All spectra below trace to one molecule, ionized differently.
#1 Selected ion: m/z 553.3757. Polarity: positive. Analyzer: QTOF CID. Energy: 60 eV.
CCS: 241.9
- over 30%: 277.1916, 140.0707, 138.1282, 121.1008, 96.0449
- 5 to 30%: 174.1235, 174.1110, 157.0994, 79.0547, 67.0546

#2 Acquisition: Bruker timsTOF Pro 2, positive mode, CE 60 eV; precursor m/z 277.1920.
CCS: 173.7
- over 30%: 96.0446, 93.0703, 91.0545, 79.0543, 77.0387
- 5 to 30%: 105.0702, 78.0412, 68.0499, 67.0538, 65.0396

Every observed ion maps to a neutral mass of 276.1842 from 553.3757 as [2M+H]+, 276.1847 from 277.1920 as [M+H]+.
Formula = C16H24N2O2
Fragments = from the [M+H]+ precursor, 96.0446 C5H6NO+; 93.0703 C7H9+; 91.0545 C7H7+; 79.0543 C6H7+; 77.0387 C6H5+
Smiles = C(=O)(CC1CCC(=O)NC1)NCC1CC2C=CC1CC2
